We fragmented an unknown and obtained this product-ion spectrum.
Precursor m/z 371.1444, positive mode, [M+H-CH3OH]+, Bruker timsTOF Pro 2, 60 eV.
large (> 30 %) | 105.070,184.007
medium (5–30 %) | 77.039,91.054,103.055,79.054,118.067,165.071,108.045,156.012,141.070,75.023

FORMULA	C21H26N2O4S
GROUPS	amide; methoxy; sulfonamide; benzene ring
SMILES	COCc1cccc(CNC(=O)c2cccc(S(=O)(=O)NC3CCCC3)c2)c1
